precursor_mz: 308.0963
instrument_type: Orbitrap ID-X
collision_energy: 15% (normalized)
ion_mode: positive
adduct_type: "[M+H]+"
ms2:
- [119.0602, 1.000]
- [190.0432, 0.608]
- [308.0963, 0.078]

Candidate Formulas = C16H13N5S (-0.5 ppm), C15H15ClFN3O (+0.8 ppm), C11H16F2N3O3P (-2.3 ppm); 23 CHNOPSFCl formulas within 5 ppm
Formula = C16H13N5S
Fragments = 190.0432 C9H8N3S+, 119.0602 C7H7N2+
Smiles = c1ccc(Nc2nnc(Cn3cnc4ccccc43)s2)cc1
